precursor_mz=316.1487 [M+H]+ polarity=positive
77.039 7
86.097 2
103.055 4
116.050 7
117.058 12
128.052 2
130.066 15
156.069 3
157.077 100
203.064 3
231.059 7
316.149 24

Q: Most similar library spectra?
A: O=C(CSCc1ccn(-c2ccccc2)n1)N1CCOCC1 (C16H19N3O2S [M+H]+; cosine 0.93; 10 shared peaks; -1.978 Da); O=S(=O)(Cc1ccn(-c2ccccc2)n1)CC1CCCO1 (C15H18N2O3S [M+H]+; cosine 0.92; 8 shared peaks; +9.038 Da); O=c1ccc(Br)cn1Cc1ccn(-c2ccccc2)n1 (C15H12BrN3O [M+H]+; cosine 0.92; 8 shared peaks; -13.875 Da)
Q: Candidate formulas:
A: C13H24ClF2NO3 (+0.5 ppm), C17H21N3OS (+2.8 ppm), C16H26ClNOS (-3.0 ppm), C10H18FN9S (+7.7 ppm); 35 CHNOPSFCl formulas within 10 ppm
Q: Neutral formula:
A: C17H21N3OS
Q: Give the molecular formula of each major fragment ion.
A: 231.059 C12H11N2OS+; 157.077 C10H9N2+; 77.039 C6H5+
Q: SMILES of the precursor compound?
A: O=C(CSCc1ccn(-c2ccccc2)n1)N1CCCCC1
Q: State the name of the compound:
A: 2-{[(1-phenyl-1H-pyrazol-3-yl)methyl]sulfanyl}-1-(piperidin-1-yl)ethan-1-one
Q: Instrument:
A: Bruker timsTOF Pro 2
Q: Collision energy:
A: stepped 20/40/60 eV
Q: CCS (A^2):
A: 173.8
